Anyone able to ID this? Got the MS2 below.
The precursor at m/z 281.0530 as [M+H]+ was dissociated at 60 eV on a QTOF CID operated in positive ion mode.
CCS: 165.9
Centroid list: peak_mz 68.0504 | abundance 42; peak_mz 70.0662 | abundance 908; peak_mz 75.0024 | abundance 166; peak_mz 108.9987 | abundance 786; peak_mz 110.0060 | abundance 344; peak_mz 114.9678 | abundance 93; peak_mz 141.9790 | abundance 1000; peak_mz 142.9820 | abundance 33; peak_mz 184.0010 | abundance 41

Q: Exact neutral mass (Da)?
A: 280.0453
Q: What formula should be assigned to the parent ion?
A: C11H13N4OS2+
Q: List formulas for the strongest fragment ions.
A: 184.0010 C6H6N3S2+; 70.0662 C4H8N+; 68.0504 C4H6N+
Q: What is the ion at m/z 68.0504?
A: C4H6N+
Q: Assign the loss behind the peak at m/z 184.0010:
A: C5H7NO
Q: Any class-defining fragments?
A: 70.0662 = pyrrolinium (proline/pyrrolidine immonium)
Q: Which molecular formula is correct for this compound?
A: C11H12N4OS2
Q: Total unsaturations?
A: 8
Q: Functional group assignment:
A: amide; secondary amine; pyrrolidine; thiophene
Q: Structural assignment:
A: O=C(Nc1nc(-c2cccs2)ns1)C1CCCN1
Q: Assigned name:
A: N-[3-(thiophen-2-yl)-1,2,4-thiadiazol-5-yl]pyrrolidine-2-carboxamide
